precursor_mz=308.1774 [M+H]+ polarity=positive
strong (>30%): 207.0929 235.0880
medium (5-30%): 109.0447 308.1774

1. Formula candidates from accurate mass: C18H26ClNO (-0.5 ppm), C16H22FN3O2 (+1.7 ppm), C13H23F2N3O3 (-2.0 ppm); 8 CHNOPSFCl formulas within 5 ppm
2. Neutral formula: C16H22FN3O2
3. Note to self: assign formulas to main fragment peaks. 235.0880 C12H12FN2O2+; 207.0929 C11H12FN2O+; 109.0447 C7H6F+
4. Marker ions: 109.0447 = fluorobenzyl
5. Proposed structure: CC(C)CNC(=O)CN1CCN(Cc2ccc(F)cc2)C1=O
6. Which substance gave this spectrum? 2-{3-[(4-FLUOROPHENYL)METHYL]-2-OXOIMIDAZOLIDIN-1-YL}-N-(2-METHYLPROPYL)ACETAMIDE
7. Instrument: Orbitrap ID-X
8. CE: NCE 20
